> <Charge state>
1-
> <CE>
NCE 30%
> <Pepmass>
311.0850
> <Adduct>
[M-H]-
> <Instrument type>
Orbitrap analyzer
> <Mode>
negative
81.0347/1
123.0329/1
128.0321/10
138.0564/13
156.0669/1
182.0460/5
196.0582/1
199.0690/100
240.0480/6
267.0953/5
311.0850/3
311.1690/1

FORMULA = C14H14F2N2O4
SMILES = CN(CC(=O)Nc1cc(F)cc(F)c1)C(=O)C1CC1C(=O)O
